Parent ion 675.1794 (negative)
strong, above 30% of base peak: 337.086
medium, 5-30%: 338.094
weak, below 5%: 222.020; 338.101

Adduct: [2M-H]-
Formula: C15H18N2O5S
Precursor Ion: C30H35N4O10S2-
Smiles: CCCC(NS(=O)(=O)c1ccc(OC)c2cccnc12)C(=O)O
Name: 2-(5-methoxyquinoline-8-sulfonamido)pentanoic acid
Instrument: Bruker timsTOF Pro 2
Collision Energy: 20 eV
Ccs: 237.7
